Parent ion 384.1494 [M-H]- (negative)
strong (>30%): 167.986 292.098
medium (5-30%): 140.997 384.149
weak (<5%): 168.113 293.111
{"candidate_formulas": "C11H25ClFN9OS (-2.2 ppm), C21H24ClN3O2 (+2.5 ppm), C13H25ClF5N3O2 (+2.9 ppm), C16H25Cl2N7 (+4.7 ppm), C18H28ClN3O2S (-6.2 ppm); 83 CHNOPSFCl formulas within 10 ppm", "formula": "C21H24ClN3O2", "fragments": "292.098 C15H17ClN2O2-, 167.986 C7H3ClNO2-", "smiles": "O=C(CC1CC2CCC(C1)N2)Nc1ccc(OCc2cccnc2)c(Cl)c1", "instrument": "Bruker timsTOF Pro 2", "collision_energy": "20/40/60 eV combined", "ccs": "214.7"}
